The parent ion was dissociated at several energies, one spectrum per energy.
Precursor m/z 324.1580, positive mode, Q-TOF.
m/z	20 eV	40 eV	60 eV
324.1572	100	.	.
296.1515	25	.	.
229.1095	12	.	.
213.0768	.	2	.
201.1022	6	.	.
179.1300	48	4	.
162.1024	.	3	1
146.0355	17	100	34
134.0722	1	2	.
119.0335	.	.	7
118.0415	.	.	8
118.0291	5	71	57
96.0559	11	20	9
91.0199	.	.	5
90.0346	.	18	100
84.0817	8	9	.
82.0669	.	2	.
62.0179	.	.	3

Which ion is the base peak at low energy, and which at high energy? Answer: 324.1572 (C16H18N7O+) and 90.0346 (C6H4N+), respectively.
Q: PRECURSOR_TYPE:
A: [M+H]+
Q: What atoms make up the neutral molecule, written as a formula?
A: C16H17N7O
Q: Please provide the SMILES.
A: O=C(c1ccc2[nH]nnc2c1)N1CCC(Nc2cccnn2)CC1
Q: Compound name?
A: N-[1-(1H-1,2,3-benzotriazole-5-carbonyl)piperidin-4-yl]pyridazin-3-amine
